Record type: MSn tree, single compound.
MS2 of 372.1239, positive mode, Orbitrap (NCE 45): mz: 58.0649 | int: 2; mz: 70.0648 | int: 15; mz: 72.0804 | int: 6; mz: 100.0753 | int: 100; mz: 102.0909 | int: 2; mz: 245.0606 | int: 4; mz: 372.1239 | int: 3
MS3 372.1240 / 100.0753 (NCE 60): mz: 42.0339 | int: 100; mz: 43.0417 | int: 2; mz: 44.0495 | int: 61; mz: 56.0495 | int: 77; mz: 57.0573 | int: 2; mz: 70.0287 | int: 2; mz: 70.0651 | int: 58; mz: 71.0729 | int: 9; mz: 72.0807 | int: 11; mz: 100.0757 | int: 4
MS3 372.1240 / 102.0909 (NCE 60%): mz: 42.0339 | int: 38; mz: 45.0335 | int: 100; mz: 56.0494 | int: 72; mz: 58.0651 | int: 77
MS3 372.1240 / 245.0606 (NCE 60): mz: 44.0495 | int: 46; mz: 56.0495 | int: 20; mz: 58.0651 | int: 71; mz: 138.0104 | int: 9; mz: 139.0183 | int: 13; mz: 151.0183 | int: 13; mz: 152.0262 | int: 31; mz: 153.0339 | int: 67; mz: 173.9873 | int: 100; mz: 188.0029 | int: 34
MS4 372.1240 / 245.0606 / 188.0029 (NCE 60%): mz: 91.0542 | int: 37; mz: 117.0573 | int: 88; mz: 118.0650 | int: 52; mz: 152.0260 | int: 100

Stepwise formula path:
C17H24Cl2N3O2+, minus C12H14Cl2N2O gives C5H10NO+
C17H24Cl2N3O2+, minus C12H12Cl2N2O gives C5H12NO+
C17H24Cl2N3O2+, minus C6H9NO2 gives C11H15Cl2N2+, minus C3H7N gives C8H8Cl2N+
1. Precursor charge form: [M+H]+
2. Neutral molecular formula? C17H23Cl2N3O2
3. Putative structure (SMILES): CN1CCOC(C(=O)N2CCCN(c3ccc(Cl)c(Cl)c3)CC2)C1
